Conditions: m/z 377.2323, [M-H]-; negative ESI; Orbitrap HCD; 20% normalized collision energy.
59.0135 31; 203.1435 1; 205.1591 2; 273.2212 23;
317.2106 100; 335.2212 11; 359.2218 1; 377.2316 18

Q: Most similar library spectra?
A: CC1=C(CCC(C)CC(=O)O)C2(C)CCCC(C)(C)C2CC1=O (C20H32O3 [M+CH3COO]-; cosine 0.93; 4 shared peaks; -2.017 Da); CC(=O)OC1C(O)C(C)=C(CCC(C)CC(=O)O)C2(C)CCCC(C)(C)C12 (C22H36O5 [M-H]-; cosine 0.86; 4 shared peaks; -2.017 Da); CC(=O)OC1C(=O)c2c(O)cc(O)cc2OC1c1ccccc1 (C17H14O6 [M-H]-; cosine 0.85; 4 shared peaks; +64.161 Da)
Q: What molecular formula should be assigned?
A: C22H34O5
Q: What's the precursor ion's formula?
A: C22H33O5-
Q: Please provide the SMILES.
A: CC(=O)OC1C(=O)C(C)=C(CCC(C)CC(=O)O)C2(C)CCCC(C)(C)C12
